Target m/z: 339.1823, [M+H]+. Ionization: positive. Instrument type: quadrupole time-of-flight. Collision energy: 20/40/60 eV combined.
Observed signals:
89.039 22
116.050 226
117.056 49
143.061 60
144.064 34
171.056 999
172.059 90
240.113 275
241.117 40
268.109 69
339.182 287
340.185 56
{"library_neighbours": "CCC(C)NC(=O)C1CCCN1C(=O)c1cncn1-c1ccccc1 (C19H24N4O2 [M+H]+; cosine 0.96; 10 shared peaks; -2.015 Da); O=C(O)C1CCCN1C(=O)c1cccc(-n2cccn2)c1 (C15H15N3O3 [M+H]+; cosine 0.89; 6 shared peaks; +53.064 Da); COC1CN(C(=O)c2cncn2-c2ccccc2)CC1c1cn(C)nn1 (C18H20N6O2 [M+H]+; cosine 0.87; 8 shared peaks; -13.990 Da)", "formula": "C19H22N4O2", "fragments": "268.109 C15H14N3O2+, 240.113 C14H14N3O+, 171.056 C10H7N2O+, 143.061 C9H7N2+", "groups": "amide, benzene ring, pyrrolidine, imidazole", "name": "N-methyl-1-(1-phenyl-1H-imidazole-5-carbonyl)-N-(prop-2-en-1-yl)pyrrolidine-2-carboxamide", "smiles": "C=CCN(C)C(=O)C1CCCN1C(=O)c1cncn1-c1ccccc1"}
